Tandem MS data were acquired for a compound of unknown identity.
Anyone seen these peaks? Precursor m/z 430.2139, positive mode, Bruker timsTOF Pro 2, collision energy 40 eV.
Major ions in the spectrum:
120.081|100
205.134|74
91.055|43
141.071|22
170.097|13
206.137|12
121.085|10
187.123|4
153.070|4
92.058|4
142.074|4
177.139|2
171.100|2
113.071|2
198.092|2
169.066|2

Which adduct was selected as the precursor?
[M+H]+
Neutral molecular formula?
C26H27N3O3
Known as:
N-(1-benzyl-2-oxopyrrolidin-3-yl)-N-methyl-2-[2-(naphthalen-1-yl)acetamido]acetamide
2D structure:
CN(C(=O)CNC(=O)Cc1cccc2ccccc12)C1CCN(Cc2ccccc2)C1=O
